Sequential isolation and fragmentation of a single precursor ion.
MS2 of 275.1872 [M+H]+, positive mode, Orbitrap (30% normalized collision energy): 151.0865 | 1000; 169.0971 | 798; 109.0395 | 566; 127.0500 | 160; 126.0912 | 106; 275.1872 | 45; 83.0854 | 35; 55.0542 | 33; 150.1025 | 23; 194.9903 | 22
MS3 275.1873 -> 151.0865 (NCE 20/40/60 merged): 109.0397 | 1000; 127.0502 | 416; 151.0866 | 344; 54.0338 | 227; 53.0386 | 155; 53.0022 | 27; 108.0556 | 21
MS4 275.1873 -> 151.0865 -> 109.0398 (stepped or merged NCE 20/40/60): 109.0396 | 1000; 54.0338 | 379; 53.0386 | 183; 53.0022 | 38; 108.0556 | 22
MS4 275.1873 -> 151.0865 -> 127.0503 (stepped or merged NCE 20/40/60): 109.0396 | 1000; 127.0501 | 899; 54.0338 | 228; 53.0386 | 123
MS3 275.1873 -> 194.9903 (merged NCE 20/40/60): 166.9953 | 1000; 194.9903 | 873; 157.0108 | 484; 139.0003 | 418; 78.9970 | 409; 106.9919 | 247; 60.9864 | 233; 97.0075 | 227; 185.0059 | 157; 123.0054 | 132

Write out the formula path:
C15H23N4O+ -(C7H12N2)-> C8H11N2O+ -(C3H6)-> C5H5N2O+
- What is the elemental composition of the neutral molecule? C15H22N4O
- What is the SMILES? C1CCC(c2noc(-c3cc(C)n(C(C)C)n3)n2)CC1
- Give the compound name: 3-cyclohexyl-5-[5-methyl-1-(propan-2-yl)-1H-pyrazol-3-yl]-1,2,4-oxadiazole
